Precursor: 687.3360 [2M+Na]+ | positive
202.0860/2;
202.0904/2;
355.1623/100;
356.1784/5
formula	C18H24N2O4
fragments	355.1623 C18H24N2NaO4+
smiles	COCCn1cc(C(=O)N2CCOC(COC)C2)c2ccccc21
instrument	Bruker timsTOF Pro 2
collision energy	60 eV
ccs	258.5
